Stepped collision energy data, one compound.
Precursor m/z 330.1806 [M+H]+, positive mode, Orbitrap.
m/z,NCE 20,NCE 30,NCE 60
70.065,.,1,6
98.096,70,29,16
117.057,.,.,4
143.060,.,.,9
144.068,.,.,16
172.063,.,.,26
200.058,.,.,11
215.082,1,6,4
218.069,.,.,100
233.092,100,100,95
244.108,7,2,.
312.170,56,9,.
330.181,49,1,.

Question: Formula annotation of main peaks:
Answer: 312.170 C18H22N3O2+; 200.058 C11H8N2O2+; 172.063 C10H8N2O+; 144.068 C9H8N2+; 98.096 C6H12N+
Question: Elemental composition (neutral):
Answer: C18H23N3O3
Question: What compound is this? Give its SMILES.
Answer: COc1ccc(C)cc1-n1cnc(C(=O)N2CCCC2(C)CO)c1
